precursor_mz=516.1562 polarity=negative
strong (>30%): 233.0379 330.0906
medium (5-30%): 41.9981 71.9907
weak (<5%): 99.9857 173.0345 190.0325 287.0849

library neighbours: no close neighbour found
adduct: [M-H]-
formula: C23H27N5O7S
fragments: 330.0906 C16H16N3O3S-, 233.0379 C11H9N2O2S-, 99.9857 C3H2NOS-, 71.9907 C2H2NS-, 41.9981 CNO-
diagnostic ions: 41.9981 = cyanate
smiles: CCN1CCN(C(=O)NC(C(=O)NC2C(=O)N3C2SC(C)(C)C3C(=O)O)c2ccccc2)C(=O)C1=O
name: piperacillin
instrument: Orbitrap ID-X
collision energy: merged NCE 15/20/60
